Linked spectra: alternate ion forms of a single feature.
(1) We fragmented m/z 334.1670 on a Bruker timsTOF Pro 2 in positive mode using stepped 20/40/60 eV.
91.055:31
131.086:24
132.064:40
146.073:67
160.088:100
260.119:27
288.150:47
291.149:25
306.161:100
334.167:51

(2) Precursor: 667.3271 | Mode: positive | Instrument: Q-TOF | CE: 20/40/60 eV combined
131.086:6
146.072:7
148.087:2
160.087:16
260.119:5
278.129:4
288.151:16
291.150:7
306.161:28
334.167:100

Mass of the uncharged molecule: 333.1597 from 334.1670 as [M+H]+; 333.1599 from 667.3271 as [2M+H]+.
{"formula": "C19H19N5O", "fragments": "from the [M+H]+ precursor, 131.086 C10H11+; 91.055 C7H7+", "smiles": "Cc1ccc(-n2nnnc2N2CCC3(C2)OCc2ccccc23)cc1"}
